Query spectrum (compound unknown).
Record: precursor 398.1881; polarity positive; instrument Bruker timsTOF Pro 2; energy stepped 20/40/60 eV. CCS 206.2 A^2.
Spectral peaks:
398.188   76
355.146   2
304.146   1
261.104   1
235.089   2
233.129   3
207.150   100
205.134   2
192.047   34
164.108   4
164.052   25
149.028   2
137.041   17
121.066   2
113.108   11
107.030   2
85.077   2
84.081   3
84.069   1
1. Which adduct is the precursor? [M+H]+
2. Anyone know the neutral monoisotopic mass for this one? 397.1802
3. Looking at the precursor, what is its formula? C22H25FN3O3+
4. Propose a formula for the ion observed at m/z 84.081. C5H10N+
5. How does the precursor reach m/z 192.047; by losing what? C12H18N2O
6. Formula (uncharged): C22H24FN3O3
7. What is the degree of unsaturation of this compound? 12
8. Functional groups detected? amide; methoxy; tertiary amine; benzene ring; indole; piperazine; aryl fluoride
9. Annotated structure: COc1ccc(F)c2[nH]c(C(=O)N3CCN(CCOc4ccccc4)CC3)cc12
